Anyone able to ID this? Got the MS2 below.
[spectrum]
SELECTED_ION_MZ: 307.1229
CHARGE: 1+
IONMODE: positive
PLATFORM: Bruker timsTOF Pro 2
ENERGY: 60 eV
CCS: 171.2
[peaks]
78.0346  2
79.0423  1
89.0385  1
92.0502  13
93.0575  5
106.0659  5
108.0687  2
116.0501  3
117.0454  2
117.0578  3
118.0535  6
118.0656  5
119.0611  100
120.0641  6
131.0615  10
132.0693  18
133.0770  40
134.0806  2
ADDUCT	[M+H]+
NEUTRAL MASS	306.1150
PRECURSOR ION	C14H19N4O2S+
FRAGMENTS	133.0770 C8H9N2+; 132.0693 C8H8N2+; 131.0615 C8H7N2+; 119.0611 C7H7N2+; 92.0502 C6H6N+
FORMULA	C14H18N4O2S
RDBE	8
GROUPS	sulfonamide; pyridine; pyrazole
SMILES	Cc1nn(C)c(C)c1S(=O)(=O)Nc1cccnc1C1CC1
